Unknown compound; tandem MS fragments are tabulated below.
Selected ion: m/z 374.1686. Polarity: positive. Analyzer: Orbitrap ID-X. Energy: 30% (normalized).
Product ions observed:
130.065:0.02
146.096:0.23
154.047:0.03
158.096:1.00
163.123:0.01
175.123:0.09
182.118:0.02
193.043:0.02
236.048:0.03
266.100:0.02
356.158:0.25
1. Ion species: [M+H]+
2. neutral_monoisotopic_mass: 373.1613
3. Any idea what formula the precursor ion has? C17H23F3N3O3+
4. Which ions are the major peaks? 356.158 C17H21F3N3O2+, 175.123 C11H15N2+, 158.096 C11H12N+, 146.096 C10H12N+
5. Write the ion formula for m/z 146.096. C10H12N+
6. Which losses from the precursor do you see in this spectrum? H2O (water) to 356.158
7. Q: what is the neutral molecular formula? C17H22F3N3O3
8. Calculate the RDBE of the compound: 7
9. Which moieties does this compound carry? amide, alcohol, pyridine, piperidine, trifluoromethyl
10. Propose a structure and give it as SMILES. CC(C)(NC(=O)C(F)(F)F)C(=O)N1CCC(O)(Cc2ccccn2)CC1
